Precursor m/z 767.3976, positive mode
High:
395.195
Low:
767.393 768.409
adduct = [2M+Na]+
formula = C21H28N2O4
instrument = Bruker timsTOF Pro 2
collision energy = stepped 20/40/60 eV
ccs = 264.3
